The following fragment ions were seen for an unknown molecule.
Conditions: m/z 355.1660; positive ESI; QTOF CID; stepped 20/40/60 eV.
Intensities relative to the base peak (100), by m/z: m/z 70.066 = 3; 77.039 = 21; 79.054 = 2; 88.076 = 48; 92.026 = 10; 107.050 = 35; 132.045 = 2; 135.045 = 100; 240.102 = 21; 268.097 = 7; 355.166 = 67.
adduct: [M+H]+
formula: C20H22N2O4
name: 3-methoxy-N-{4-[2-(morpholin-4-yl)-2-oxoethyl]phenyl}benzamide
smiles: COc1cccc(C(=O)Nc2ccc(CC(=O)N3CCOCC3)cc2)c1
